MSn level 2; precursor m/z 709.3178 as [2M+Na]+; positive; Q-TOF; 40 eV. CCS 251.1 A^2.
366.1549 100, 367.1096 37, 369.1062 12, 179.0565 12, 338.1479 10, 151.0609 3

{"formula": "C17H21N5O3", "rdbe": "10", "smiles": "Cc1nnnn1C(Cc1ccccc1)C(=O)N1CCCC(C(=O)O)C1"}
